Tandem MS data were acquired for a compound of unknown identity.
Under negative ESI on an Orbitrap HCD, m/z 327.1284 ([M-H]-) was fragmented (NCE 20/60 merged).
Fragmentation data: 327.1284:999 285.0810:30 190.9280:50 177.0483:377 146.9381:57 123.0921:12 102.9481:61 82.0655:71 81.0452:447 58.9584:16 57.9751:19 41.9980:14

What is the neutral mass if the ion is [M-H]-? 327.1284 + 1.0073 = 328.1357 Da.
Taking C17H20N4OS from the 24 candidates at 5 ppm (-0.3 ppm error, RDBE 10).
Main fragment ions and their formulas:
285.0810 C14H13N4OS-, loss of propene (C3H6)
177.0483 C9H9N2S-, loss of C8H10N2O
81.0452 C4H5N2-, loss of C13H14N2OS
Bond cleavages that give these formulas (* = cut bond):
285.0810 *n1nc(C)cc1C(=O)Nc1nc2c(C)ccc(C)c2s1
177.0483 *Nc1nc2c(C)ccc(C)c2s1
81.0452 *c1cc(C)nn1*
The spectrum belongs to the C17H20N4OS compound Cc1cc(C(=O)Nc2nc3c(C)ccc(C)c3s2)n(C(C)C)n1.
